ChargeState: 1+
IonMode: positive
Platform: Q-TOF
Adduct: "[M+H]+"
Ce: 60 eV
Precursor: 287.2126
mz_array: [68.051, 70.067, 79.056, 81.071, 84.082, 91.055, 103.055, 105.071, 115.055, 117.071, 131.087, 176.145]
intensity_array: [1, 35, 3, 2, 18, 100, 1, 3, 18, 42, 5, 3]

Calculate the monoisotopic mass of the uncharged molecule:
286.2045
Formula, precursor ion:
C18H27N2O+
Which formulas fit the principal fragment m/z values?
131.087 C10H11+, 117.071 C9H9+, 115.055 C9H7+, 105.071 C8H9+, 91.055 C7H7+, 84.082 C5H10N+, 70.067 C4H8N+
What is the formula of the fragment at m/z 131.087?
C10H11+
The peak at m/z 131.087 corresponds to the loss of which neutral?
C8H16N2O
Marker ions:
91.055 = benzyl/tropylium, 84.082 = tetrahydropyridinium (piperidine type), 70.067 = pyrrolinium (proline/pyrrolidine immonium)
Assigned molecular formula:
C18H26N2O
Equivalents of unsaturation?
7
What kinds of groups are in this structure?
amide; secondary amine; benzene ring; piperidine; pyrrolidine
Translate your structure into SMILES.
O=C(CC1CCCN1)N1CCCCC1Cc1ccccc1
Identify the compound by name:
1-(2-benzylpiperidin-1-yl)-2-(pyrrolidin-2-yl)ethan-1-one
